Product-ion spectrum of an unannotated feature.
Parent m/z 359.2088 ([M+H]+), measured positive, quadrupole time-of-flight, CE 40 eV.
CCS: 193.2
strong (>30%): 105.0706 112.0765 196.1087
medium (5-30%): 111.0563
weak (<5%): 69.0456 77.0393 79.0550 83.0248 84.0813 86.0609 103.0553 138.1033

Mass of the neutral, [M+H]+ basis: 359.2088 - 1.0073 = 358.2015 Da
44 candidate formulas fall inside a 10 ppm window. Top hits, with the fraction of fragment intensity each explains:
C16H27FN4O4 -0.3 ppm, 100%
C12H26N10OS +1.0 ppm, 100%
C19H26N4O3 +2.9 ppm, 100%
Fragment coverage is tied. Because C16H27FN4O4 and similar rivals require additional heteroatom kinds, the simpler C19H26N4O3 is chosen (+2.9 ppm; RDBE 9).
Fragment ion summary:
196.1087 C9H14N3O2+, loss of C10H13NO
112.0765 C6H10NO+, loss of C13H17N3O2
111.0563 C5H7N2O+, loss of C14H20N2O2
105.0706 C8H9+, loss of C11H18N4O3
69.0456 C3H5N2+, loss of C16H22N2O3
Observed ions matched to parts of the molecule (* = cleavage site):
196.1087 *CN1CC(C)OC(c2nc(C)no2)C1
112.0765 *CN1CC(*)OC(C)C1
111.0563 *CC(*)c1nc(C)no1
105.0706 *Cc1ccccc1C
Pretty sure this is Cc1noc(C2CN(CC(=O)N(C)Cc3ccccc3C)CC(C)O2)n1 - formula checks out as C19H26N4O3.
